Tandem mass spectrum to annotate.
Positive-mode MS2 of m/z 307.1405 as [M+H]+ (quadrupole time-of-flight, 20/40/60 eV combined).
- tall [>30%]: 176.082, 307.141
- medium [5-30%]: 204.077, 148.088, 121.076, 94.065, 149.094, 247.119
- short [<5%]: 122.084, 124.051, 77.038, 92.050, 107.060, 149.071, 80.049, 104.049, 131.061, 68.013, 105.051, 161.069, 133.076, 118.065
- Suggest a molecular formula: C14H18N4O4
- Best-matching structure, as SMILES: COC(=O)C(C)NC(=O)Cc1c(C)nc2cc(=O)[nH]n2c1C
